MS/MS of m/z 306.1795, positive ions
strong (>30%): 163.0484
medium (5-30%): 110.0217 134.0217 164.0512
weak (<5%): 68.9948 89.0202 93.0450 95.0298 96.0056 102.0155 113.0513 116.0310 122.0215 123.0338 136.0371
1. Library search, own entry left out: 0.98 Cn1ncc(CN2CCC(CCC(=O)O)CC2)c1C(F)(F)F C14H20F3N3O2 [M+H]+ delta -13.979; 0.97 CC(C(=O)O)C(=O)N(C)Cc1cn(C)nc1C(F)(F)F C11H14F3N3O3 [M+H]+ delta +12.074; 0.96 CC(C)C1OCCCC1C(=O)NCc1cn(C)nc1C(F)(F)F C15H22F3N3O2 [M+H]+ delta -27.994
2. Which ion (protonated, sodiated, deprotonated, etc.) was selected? [M+H]+
3. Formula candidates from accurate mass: C14H22F3N3O (+2.4 ppm), C11H24ClN7O (-2.8 ppm), C16H23N3O3 (-5.6 ppm); 16 CHNOPSFCl formulas within 10 ppm
4. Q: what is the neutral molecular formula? C14H22F3N3O
5. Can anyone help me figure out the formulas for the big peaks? 163.0484 C6H6F3N2+, 134.0217 C5H3F3N+, 68.9948 CF3+
6. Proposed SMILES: Cn1cc(CNC2CC(C)(C)OC2(C)C)c(C(F)(F)F)n1
7. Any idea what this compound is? 2,2,5,5-tetramethyl-N-{[1-methyl-3-(trifluoromethyl)-1H-pyrazol-4-yl]methyl}oxolan-3-amine
8. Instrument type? Bruker timsTOF Pro 2
9. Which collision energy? 60 eV
10. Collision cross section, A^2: 167.1
